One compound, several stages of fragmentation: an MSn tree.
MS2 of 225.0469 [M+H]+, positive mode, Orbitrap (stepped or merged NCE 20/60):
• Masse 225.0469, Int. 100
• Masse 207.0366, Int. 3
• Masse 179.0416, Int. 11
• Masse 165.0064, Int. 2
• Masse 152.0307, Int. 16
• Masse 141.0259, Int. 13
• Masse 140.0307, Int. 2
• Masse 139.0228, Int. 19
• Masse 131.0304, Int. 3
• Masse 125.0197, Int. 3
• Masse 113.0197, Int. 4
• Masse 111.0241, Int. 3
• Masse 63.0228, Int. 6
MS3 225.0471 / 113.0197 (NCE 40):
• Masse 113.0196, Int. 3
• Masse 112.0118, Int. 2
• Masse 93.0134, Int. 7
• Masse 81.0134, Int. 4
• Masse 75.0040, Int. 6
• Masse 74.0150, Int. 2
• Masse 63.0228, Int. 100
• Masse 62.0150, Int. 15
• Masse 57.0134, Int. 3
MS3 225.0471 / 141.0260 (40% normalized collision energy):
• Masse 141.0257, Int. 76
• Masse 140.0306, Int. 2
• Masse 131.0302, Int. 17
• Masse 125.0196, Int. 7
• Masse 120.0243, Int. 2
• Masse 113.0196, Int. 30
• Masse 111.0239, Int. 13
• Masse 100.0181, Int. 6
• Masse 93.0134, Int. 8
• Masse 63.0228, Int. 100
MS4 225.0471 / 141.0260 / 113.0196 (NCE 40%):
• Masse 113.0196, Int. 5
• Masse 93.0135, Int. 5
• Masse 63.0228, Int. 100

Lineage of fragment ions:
C10H7F2N2O2+, minus C4H4N2O2 gives C6H3F2+
Formula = C10H6F2N2O2
Smiles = O=C(O)c1ccn(-c2c(F)cccc2F)n1
